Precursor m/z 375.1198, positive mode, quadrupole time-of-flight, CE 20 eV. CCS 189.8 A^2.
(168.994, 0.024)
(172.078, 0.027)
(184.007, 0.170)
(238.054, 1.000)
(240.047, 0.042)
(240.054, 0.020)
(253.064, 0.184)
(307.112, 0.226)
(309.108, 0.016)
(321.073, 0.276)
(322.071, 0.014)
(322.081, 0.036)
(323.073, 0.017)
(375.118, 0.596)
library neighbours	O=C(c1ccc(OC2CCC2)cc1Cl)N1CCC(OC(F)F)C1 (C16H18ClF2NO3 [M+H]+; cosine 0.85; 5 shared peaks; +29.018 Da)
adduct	[M+H]+
candidate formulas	C19H14N6O3 (-0.6 ppm), C10H20ClFN6O6 (+2.2 ppm), C16H20F2N2O4S (+3.6 ppm), C20H12F2N6 (+9.0 ppm); 135 CHNOPSFCl formulas within 10 ppm
formula	C16H20F2N2O4S
smiles	O=C(c1cccc(S(=O)(=O)NCC2CC2)c1)N1CCC(OC(F)F)C1
